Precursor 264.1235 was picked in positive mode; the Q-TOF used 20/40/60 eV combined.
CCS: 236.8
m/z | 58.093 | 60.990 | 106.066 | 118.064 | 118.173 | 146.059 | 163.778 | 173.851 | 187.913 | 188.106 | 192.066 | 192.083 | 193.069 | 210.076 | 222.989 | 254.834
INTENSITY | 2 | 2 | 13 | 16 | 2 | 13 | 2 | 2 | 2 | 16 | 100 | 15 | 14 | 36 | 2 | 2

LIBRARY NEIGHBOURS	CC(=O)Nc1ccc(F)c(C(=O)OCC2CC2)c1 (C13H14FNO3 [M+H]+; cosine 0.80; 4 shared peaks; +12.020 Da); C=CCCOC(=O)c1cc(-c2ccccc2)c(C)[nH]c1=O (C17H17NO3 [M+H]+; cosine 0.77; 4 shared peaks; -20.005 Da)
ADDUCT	[M+H]+
NEUTRAL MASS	263.1158
FORMULA	C14H17NO4
FRAGMENTS	210.076 C10H12NO4+, 192.066 C10H10NO3+, 146.059 C9H8NO+, 118.064 C8H8N+, 106.066 C7H8N+
GROUPS	carboxylic acid, amide, benzene ring
SMILES	Cc1ccc(C(=O)O)cc1NC(=O)COCC1CC1
